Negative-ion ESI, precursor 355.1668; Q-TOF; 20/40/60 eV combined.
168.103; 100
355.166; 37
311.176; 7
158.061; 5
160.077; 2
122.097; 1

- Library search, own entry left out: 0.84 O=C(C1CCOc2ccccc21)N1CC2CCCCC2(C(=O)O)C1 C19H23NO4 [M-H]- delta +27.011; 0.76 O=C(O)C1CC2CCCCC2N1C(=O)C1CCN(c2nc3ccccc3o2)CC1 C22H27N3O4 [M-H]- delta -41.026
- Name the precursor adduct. [M-H]-
- What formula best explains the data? C20H24N2O4
- Precursor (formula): C20H23N2O4-
- What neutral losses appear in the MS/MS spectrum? CO2 (carbon dioxide) to 311.176
- Candidate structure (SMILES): CN1C(=O)CC(C(=O)N2C(C(=O)O)CC3CCCCC32)c2ccccc21
- Name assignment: 1-(1-methyl-2-oxo-1,2,3,4-tetrahydroquinoline-4-carbonyl)-octahydro-1H-indole-2-carboxylic acid
